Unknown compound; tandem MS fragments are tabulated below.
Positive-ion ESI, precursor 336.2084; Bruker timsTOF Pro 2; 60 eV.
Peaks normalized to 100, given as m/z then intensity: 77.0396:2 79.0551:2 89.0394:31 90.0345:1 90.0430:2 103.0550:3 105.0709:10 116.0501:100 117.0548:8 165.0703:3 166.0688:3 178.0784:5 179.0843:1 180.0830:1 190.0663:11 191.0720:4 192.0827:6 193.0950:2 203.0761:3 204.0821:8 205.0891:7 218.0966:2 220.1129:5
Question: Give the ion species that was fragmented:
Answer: [M+H]+
Question: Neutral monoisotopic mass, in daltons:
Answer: 335.1998
Question: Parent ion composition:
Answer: C21H26N3O+
Question: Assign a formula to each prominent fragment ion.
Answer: 220.1129 C16H14N+; 116.0501 C8H6N+; 105.0709 C8H9+; 89.0394 C7H5+
Question: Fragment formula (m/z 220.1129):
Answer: C16H14N+
Question: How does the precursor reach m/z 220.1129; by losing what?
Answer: C5H12N2O
Question: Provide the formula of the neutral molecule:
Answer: C21H25N3O
Question: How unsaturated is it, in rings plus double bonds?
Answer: 11
Question: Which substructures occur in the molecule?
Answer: amide, tertiary amine, nitrile, benzene ring
Question: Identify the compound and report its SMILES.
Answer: Cc1cccc(CC(=O)N(CCN(C)C)Cc2cccc(C#N)c2)c1
